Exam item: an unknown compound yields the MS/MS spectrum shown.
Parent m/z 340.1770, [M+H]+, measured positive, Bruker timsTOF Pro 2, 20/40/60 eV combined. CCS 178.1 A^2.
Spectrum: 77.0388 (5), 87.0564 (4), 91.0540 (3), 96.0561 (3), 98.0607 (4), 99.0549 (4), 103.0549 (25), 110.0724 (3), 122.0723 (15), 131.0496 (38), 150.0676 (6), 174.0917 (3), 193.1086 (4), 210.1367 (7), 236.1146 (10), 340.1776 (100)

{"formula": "C18H21N5O2", "groups": "amide, lactam, benzene ring", "smiles": "O=C1CC(c2ccccc2)N(C(=O)C2CCc3nncn3C2)CCN1"}
